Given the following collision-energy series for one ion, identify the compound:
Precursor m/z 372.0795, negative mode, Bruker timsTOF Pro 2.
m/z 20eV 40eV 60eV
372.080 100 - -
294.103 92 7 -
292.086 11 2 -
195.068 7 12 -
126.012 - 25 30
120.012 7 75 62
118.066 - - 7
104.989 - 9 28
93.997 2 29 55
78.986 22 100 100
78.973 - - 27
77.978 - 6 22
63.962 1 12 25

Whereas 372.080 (C15H19ClN3O4S-) is the most intense fragment under gentle conditions, 78.986 (CH3O2S-) prevails under harsh ones.
Identify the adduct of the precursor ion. [M-H]-. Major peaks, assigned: 294.103 C14H17ClN3O2-; 292.086 C14H15ClN3O2-; 195.068 C10H12ClN2-; 126.012 C6H5ClN-; 120.012 C3H6NO2S-; 104.989 C2H3NO2S-; 93.997 CH4NO2S-; 78.986 CH3O2S-. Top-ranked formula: C15H20ClN3O4S. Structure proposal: CC(NS(C)(=O)=O)C(=O)N(C)C1CCN(c2ccccc2Cl)C1=O.
